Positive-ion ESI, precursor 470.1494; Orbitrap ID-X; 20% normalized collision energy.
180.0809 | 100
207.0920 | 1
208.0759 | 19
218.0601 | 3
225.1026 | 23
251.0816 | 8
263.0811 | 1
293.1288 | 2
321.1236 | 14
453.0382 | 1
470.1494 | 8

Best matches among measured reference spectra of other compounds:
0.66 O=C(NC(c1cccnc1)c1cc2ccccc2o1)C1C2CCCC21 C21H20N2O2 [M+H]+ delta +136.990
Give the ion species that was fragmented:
[M+H]+
Possible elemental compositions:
C22H20F5N3O3 (-0.8 ppm), C17H27NO14 (-2.2 ppm), C15H20F5N9OS (-2.2 ppm), C21H28ClN3O5S (-3.6 ppm), C16H34Cl2NO8P (+4.7 ppm); 146 CHNOPSFCl formulas within 5 ppm
Identify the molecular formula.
C22H20F5N3O3
Annotated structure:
CC(C)(C(=O)NCC(F)(F)C(F)(F)F)C(=O)NC1C(=O)Nc2ccccc2-c2ccccc21
